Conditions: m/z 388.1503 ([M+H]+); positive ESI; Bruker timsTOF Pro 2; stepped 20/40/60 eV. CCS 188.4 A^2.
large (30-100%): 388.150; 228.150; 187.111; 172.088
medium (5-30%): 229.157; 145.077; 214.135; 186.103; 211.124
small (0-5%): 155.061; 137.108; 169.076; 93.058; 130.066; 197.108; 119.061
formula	C20H22FN3O2S
rdbe	11
smiles	Cc1c(C(C)(C)C)nn(-c2ccccc2)c1NS(=O)(=O)c1cccc(F)c1
